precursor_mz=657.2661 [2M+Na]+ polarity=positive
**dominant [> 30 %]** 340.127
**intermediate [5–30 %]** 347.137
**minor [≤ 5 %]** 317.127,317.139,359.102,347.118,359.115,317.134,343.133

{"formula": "C16H19N3O4", "fragments": "340.127 C16H19N3NaO4+", "rdbe": "9", "instrument": "Bruker timsTOF Pro 2", "collision_energy": "40 eV", "ccs": "272.1"}
